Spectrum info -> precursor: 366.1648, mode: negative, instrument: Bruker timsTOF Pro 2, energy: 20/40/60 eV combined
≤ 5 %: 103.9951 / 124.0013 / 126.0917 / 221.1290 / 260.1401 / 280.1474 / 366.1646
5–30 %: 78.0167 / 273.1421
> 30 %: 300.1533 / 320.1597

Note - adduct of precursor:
[M+HCOO]-
If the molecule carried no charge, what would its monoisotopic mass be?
321.1664
m/z 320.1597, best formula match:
C14H21F3N3O2-
So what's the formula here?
C14H22F3N3O2
What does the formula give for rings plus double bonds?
4
Putative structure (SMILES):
O=C(NCC(F)(F)F)NC1CCN(C(=O)C2CCCCC2)C1
